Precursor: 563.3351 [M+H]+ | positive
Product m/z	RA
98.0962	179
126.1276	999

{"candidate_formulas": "C31H42N6O4 (+1.9 ppm), C27H47F5O6 (-2.6 ppm), C24H51FN2O9S (-3.7 ppm); 122 CHNOPSFCl formulas within 5 ppm", "formula": "C31H42N6O4", "precursor_ion": "C31H43N6O4+", "smiles": "c12cc(OC)c(OCCCN3CCCCC3)cc1ncnc2N1CCN(C(=O)Nc2ccc(OC(C)C)cc2)CC1", "name": "Tandutinib", "instrument": "Orbitrap ID-X", "collision_energy": "merged NCE 20/30/60"}
